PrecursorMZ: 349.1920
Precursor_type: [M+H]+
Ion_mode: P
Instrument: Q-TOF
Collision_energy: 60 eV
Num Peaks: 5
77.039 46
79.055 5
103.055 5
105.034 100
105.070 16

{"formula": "C22H24N2O2", "smiles": "CC(NC(=O)C1C2CCC(C2)N1C(=O)c1ccccc1)c1ccccc1"}
